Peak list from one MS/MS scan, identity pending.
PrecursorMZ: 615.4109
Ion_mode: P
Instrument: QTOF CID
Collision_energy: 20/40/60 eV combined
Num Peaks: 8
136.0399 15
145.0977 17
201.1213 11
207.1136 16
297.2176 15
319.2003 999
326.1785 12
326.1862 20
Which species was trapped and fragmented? [2M+Na]+. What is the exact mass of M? 296.2100. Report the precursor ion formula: C32H56N4NaO6+. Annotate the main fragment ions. 319.2003 C16H28N2NaO3+. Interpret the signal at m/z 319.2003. C16H28N2NaO3+. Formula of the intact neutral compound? C16H28N2O3. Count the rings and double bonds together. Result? 4. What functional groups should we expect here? amide; pyrrolidine. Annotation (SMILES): O(CC(=O)NC1CCN(C(=O)CC)C1)C1CCCC(C)C1.
